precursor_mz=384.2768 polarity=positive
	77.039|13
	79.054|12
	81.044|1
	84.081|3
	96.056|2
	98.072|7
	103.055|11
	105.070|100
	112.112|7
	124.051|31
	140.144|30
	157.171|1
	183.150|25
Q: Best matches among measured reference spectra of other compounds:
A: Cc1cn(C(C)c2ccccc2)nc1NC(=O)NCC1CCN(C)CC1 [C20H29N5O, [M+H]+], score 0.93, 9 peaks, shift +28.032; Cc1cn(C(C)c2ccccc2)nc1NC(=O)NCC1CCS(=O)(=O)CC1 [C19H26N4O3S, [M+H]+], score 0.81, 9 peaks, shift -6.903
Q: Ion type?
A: [M+H]+
Q: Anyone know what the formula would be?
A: C22H33N5O
Q: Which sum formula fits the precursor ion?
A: C22H34N5O+
Q: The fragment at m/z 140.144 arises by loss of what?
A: C13H16N4O
Q: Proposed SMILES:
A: CCN1CCC(CCNC(=O)Nc2nn(C(C)c3ccccc3)cc2C)CC1
Q: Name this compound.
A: 1-[2-(1-ethylpiperidin-4-yl)ethyl]-3-[4-methyl-1-(1-phenylethyl)-1H-pyrazol-3-yl]urea
Q: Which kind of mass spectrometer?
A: Bruker timsTOF Pro 2
Q: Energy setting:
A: 60 eV
Q: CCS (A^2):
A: 199.6
